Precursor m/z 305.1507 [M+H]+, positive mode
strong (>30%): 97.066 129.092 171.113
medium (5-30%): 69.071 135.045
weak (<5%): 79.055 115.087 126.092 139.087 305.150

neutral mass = 304.1423
candidate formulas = C19H19F3 (-1.5 ppm), C14H25O5P (-1.8 ppm), C16H26ClFS (+2.1 ppm), C16H20N2O4 (+3.7 ppm); 31 CHNOPSFCl formulas within 10 ppm
formula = C16H20N2O4
smiles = COCC1(c2noc(-c3cccc(C)c3O)n2)CCCCO1
instrument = Bruker timsTOF Pro 2
collision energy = 20 eV
ccs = 169.8
